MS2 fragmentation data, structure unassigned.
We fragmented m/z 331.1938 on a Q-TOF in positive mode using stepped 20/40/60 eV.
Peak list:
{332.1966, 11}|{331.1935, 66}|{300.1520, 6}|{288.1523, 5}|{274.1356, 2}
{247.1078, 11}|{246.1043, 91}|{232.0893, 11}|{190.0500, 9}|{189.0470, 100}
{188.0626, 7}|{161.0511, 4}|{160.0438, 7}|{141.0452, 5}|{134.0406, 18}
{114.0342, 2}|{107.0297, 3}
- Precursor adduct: [M+H]+
- Elemental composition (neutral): C18H23FN4O
- Output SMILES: C(=O)(c1ccn(-c2ccccc2F)n1)N1CCN(C)C(C(C)C)C1
